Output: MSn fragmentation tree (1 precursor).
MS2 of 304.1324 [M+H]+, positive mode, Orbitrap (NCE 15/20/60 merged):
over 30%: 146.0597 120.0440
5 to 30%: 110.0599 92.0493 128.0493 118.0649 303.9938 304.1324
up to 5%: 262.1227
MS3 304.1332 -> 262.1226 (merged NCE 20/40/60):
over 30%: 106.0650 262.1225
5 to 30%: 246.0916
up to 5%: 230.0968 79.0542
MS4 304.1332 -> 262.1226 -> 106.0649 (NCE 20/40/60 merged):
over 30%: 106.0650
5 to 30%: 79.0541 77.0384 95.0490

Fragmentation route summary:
C20H18NO2+ -(C2H2O)-> C18H16NO+ -(C11H8O)-> C7H8N+
1. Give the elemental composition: C20H17NO2
2. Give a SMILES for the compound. COc1ccc2ccccc2c1C=Nc1cccc(C(C)=O)c1
3. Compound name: 1-(3-{[(2-methoxy-1-naphthyl)methylene]amino}phenyl)ethanone
